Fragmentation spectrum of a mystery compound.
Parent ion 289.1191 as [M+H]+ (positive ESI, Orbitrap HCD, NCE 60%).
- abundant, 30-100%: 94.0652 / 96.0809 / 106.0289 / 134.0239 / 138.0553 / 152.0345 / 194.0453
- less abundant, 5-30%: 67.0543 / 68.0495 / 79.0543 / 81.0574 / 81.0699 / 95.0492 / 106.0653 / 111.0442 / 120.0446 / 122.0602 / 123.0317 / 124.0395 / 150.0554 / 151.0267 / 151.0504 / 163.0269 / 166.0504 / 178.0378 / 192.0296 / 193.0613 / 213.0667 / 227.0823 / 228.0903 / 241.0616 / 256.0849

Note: [M+H]+ assumed; M = 289.1191 - 1.0073 = 288.1118 Da.
18 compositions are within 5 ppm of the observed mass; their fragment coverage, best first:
C15H16N2O4 +2.8 ppm, 98%
C8H16N8O2S +0.5 ppm, 82%
C13H18F2N2OS +3.6 ppm, 67%
C12H17FN2O5 -1.1 ppm, 63%
Of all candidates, C15H16N2O4 explains the product ions best (+2.8 ppm, RDBE 9).
The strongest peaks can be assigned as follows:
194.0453 C9H8NO4+, loss of C6H9N
152.0345 C7H6NO3+, loss of C8H11NO
138.0553 C7H8NO2+, loss of C8H9NO2
134.0239 C7H4NO2+, loss of C8H13NO2
106.0289 C6H4NO+, loss of C9H13NO3
96.0809 C6H10N+, loss of C9H7NO4
94.0652 C6H8N+, loss of C9H9NO4
Matched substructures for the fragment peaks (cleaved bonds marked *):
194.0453 *C(=O)Nc1cc(O)c(OC)cc1C(*)=O
138.0553 *Nc1cc(O)c(OC)cc1*
96.0809 *C1CC(=CC)CN1*
94.0652 *C1CC(=CC)CN1*
Conclusion: Oxotomaymycin, C15H16N2O4, CC=C1CC2C(=O)Nc3cc(O)c(OC)cc3C(=O)N2C1.
Alternative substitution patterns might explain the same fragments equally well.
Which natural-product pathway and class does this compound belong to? Alkaloids > Anthranilic acid alkaloids > Benzodiazepine alkaloids
Reported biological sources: Streptomyces achromogenes
